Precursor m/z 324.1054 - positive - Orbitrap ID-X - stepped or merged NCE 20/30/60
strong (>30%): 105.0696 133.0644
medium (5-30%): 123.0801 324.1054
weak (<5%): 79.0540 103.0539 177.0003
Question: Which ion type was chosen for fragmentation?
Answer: [M+H-H2O]+
Question: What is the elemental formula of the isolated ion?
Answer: C19H18NO2S+
Question: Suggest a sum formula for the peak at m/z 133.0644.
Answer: C9H9O+
Question: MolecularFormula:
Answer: C19H19NO3S
Question: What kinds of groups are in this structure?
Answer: amide; alcohol; benzene ring; furan; thiophene
Question: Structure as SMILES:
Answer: Cc1ccc(C(=O)NCC(O)c2cc(-c3ccco3)cs2)c(C)c1
